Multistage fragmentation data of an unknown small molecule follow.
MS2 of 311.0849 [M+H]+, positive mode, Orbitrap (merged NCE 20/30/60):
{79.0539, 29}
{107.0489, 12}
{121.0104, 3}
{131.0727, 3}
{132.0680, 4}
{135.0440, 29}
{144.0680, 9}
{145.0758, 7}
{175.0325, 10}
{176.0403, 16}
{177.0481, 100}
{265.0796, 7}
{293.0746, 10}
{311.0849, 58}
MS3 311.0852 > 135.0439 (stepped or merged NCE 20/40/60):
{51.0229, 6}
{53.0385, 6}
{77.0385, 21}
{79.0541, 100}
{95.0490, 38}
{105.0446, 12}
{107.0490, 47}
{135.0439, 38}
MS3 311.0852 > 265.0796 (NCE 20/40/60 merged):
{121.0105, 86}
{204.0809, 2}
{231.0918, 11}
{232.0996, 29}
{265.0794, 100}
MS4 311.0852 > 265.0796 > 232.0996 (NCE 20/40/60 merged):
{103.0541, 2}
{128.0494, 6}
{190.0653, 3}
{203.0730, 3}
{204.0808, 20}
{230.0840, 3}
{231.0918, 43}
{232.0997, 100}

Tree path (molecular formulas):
C17H15N2O2S+ -(C9H8N2S)-> C8H7O2+
C17H15N2O2S+ -(CH2O2)-> C16H13N2S+ -(HS)-> C16H12N2+
1. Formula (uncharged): C17H14N2O2S
2. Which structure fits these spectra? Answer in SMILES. Cc1nnc(SC(C(=O)O)c2ccccc2)c2ccccc12
